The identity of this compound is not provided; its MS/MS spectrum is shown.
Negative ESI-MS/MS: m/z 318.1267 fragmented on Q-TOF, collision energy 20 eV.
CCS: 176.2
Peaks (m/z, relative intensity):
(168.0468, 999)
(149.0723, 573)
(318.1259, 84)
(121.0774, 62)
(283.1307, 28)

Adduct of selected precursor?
[M-H]-
Formula:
C16H18FN3O3
Top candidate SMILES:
O(C)c1ccc(F)cc1C(=O)NC1(c2nc(C)c[nH]2)CCOC1
